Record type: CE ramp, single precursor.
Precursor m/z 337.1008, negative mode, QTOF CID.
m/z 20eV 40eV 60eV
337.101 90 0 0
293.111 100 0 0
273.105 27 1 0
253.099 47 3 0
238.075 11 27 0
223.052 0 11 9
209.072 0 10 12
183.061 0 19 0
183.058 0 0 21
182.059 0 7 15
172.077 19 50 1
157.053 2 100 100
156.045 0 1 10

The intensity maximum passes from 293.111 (C15H15F2N2O2-) at low energy to 157.053 (C10H7NO-) at high energy.
{"adduct": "[M-H]-", "formula": "C16H16F2N2O4", "smiles": "COc1ccc2cc(C(=O)NC(CC(F)F)C(=O)O)c(C)nc2c1"}
